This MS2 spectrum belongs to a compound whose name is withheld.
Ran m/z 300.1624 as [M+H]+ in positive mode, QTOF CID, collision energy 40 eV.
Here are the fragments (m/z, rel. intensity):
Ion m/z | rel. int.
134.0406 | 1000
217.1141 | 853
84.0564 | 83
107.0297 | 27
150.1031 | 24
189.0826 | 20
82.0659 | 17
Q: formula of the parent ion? C16H19FN5+. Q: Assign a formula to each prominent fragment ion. 217.1141 C13H14FN2+; 134.0406 C8H5FN+; 84.0564 C3H6N3+. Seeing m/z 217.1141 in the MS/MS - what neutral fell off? C3H5N3. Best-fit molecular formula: C16H18FN5. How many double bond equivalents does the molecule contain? 10. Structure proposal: Cc1nc(C2CCCCN2Cc2ccc(C#N)cc2F)n[nH]1. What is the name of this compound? 3-fluoro-4-{[2-(5-methyl-1H-1,2,4-triazol-3-yl)piperidin-1-yl]methyl}benzonitrile.
